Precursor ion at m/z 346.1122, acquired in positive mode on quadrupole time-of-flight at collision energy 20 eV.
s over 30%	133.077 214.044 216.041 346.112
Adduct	[M+H]+
Formula	C18H17ClFN3O
Fragments	214.044 C10H10ClFNO+
Smiles	Cc1nc2ccccc2n1CCNC(=O)Cc1c(F)cccc1Cl
Name	2-(2-chloro-6-fluorophenyl)-N-[2-(2-methyl-1H-1,3-benzodiazol-1-yl)ethyl]acetamide
